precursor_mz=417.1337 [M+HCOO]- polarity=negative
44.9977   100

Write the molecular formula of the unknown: C19H21ClN4O2. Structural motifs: amide; benzene ring; piperidine; pyrimidine; aryl chloride. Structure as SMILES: CNC(=O)C1CCN(C(=O)c2cc(C)nc(-c3ccc(Cl)cc3)n2)CC1. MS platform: Orbitrap ID-X. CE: NCE 20%.
